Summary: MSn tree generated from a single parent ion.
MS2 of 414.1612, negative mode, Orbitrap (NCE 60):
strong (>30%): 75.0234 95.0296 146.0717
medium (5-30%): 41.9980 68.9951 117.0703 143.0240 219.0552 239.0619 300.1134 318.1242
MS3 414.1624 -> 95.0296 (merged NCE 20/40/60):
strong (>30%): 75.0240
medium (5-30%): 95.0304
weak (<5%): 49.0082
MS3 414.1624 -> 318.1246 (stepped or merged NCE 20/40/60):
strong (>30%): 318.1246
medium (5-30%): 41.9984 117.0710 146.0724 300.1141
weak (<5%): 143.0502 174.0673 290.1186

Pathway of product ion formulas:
C25H21FN3O2- -(C19H17N3O2)-> C6H4F-
C25H21FN3O2- -(C6H5F)-> C19H16N3O2-
Adduct	[M-H]-
Formula	C25H22FN3O2
Smiles	CC(=NNC(=O)C1CC1c1ccccc1)c1cccc(NC(=O)c2ccccc2F)c1
Name	2-fluoro-N-(3-{N-[(2-phenylcyclopropyl)carbonyl]ethanehydrazonoyl}phenyl)benzamide
